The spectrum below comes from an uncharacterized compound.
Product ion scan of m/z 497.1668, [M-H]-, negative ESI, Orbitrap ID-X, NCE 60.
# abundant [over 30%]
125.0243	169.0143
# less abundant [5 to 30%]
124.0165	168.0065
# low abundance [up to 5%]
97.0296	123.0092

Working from [M-H]-: M = 497.1668 + 1.0073 = 498.1741 Da.
Against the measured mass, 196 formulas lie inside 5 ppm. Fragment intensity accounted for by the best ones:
C18H27N8O7P +0.1 ppm, 100%
C23H30O12 +0.7 ppm, 100%
C24H34O7S2 -1.0 ppm, 100%
Candidate C23H30O12 preferred (+0.7 ppm, RDBE 9); candidates such as C24H34O7S2 achieve the same coverage only with more heteroatom kinds.
Which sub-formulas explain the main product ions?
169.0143 C7H5O5-, loss of C16H24O7; gallate
168.0065 C7H4O5-, loss of C16H25O7
125.0243 C6H5O3-, loss of C17H24O9
124.0165 C6H4O3-, loss of C17H25O9
Which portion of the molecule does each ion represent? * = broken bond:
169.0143 *Oc1cc(C(=O)O)cc(O)c1O
168.0065 *Oc1cc(C(=O)O)cc(O)c1O
125.0243 *Oc1cc(*)cc(O)c1O
124.0165 *Oc1cc(*)cc(O)c1O
State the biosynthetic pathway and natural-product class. Shikimates and Phenylpropanoids; Phenolic acids (C6-C1)
Which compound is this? cypellocarpin A, C23H30O12, SMILES CC(C)(O)C1CC=C(C(=O)OCC2OC(Oc3cc(C(=O)O)cc(O)c3O)C(O)C(O)C2O)CC1.
